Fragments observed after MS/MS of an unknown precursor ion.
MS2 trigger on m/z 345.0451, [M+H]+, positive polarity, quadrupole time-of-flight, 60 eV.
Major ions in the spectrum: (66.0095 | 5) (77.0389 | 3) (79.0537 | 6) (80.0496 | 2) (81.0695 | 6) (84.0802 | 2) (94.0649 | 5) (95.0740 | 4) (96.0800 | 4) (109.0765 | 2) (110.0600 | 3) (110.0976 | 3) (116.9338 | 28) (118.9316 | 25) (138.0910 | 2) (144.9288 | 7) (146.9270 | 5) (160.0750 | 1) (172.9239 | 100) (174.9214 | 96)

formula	C13H17BrN2O4
smiles	CNC(=O)CC1(O)CCCN(C(=O)c2ccc(Br)o2)C1
name	2-[1-(5-bromofuran-2-carbonyl)-3-hydroxypiperidin-3-yl]-N-methylacetamide
